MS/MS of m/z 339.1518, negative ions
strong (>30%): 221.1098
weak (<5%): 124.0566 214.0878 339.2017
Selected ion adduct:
[M-H]-
Monoisotopic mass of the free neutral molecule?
340.1587
Assigned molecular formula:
C20H21FN2O2
Best-matching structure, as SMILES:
Cc1ccc(F)cc1NC(=O)C1CCCN1C(=O)Cc1ccccc1
Instrument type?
Orbitrap ID-X
Which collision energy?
30% (normalized)
